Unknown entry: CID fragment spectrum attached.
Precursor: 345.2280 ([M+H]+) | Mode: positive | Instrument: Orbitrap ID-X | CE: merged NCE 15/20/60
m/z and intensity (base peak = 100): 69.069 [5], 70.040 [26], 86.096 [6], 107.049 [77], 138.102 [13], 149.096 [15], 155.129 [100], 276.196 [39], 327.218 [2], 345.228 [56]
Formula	C19H28N4O2
Smiles	CCCOc1ccc(CCC(=O)NC(Cn2nccn2)C(C)C)cc1
